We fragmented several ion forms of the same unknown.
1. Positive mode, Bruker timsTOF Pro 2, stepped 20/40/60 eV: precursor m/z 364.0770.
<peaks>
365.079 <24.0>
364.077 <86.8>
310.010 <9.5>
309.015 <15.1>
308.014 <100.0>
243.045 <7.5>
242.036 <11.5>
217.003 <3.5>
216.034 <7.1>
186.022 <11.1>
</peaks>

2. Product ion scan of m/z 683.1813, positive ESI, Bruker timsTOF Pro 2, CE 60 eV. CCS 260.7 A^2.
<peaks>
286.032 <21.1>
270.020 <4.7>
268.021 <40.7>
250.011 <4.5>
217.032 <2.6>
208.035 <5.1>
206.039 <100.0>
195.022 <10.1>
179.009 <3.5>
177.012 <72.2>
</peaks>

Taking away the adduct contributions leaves 341.0878 from 364.0770 as [M+Na]+, 341.0870 from 683.1813 as [2M+H]+.
What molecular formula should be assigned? C14H19N3O3S2. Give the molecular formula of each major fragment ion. from the [2M+H]+ precursor, 250.011 C10H8N3OS2+, 206.039 C9H8N3OS+, 177.012 C8H5N2OS+. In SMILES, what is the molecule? c1(-c2cc(C(=O)NCCS(=O)(=O)C(C)(C)C)[nH]n2)cccs1.
